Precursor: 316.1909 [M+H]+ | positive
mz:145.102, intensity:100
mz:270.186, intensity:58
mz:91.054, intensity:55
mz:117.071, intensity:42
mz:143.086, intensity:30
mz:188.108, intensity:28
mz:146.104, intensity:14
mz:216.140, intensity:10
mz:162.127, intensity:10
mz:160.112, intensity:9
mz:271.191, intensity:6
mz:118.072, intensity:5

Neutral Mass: 315.1834
Formula: C19H25NO3
Neutral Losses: CH2O2 (formic acid (or H2O + CO)) to 270.186
Diagnostic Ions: 91.054 = benzyl/tropylium
Groups: carboxylic acid, amide, benzene ring, pyrrolidine
Smiles: c1(CC2CCN(C(=O)C3CCC(C(=O)O)CC3)C2)ccccc1
Instrument: Bruker timsTOF Pro 2
Collision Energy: 40 eV
Ccs: 175.8
